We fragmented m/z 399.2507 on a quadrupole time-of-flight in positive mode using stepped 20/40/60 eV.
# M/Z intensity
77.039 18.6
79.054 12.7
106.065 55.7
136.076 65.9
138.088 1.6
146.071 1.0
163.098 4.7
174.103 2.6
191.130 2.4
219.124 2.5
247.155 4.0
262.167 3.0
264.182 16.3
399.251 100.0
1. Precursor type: [M+H]+
2. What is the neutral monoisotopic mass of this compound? 398.2430
3. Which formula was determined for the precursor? C21H31N6O2+
4. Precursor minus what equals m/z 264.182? C8H9NO
5. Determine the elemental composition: C21H30N6O2
6. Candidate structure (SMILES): O=C(c1nc(C)c(C)c(N2CCC(NCc3cnc(C)cc3OC)C2)n1)N(C)C
